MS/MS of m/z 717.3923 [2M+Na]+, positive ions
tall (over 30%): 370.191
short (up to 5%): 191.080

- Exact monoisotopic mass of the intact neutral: 347.2009
- Which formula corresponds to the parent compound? C19H26FN3O2
- Instrument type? Bruker timsTOF Pro 2
- Which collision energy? 40 eV
- CCS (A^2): 261.5
